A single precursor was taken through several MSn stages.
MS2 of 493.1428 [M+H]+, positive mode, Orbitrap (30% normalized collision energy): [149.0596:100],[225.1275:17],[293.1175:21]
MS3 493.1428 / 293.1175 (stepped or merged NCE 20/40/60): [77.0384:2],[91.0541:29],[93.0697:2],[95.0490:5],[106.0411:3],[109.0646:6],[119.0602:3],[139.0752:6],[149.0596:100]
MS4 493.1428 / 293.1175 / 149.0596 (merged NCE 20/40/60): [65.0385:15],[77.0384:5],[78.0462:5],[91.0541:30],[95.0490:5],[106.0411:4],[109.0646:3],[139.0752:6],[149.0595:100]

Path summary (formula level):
C26H25N2O6S+, minus C7H8N2O3S gives C19H17O3+, minus C10H8O gives C9H9O2+
Question: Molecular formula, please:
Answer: C26H24N2O6S
Question: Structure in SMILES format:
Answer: COC(=O)c1sc(N2C(=O)C(=O)C(=C(O)c3ccc(OC)c(C)c3)C2c2ccc(C)cc2)nc1C
